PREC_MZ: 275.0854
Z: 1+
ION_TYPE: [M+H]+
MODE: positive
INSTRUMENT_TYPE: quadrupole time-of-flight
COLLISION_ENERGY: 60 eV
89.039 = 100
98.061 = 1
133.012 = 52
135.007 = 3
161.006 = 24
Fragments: 161.006 C9H5OS+; 133.012 C8H5S+
Formula: C14H14N2O2S
Rdbe: 9
Groups: amide; lactam; benzene ring; thiophene
Smiles: CN1CCC(NC(=O)c2cc3ccccc3s2)C1=O
